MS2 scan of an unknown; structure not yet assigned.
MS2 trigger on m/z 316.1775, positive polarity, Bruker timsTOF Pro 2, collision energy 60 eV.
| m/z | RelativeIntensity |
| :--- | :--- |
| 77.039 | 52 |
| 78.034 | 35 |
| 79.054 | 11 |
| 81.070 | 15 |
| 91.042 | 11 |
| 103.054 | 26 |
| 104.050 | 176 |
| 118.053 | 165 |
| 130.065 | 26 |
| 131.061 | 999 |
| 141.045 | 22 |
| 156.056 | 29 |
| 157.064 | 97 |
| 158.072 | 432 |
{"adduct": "[M+H]+", "neutral_mass": "315.1695", "formula": "C16H21N5O2", "smiles": "O=C(NCc1cccnc1-n1cccn1)NCC1CCCOC1", "name": "3-[(oxan-3-yl)methyl]-1-{[2-(1H-pyrazol-1-yl)pyridin-3-yl]methyl}urea"}
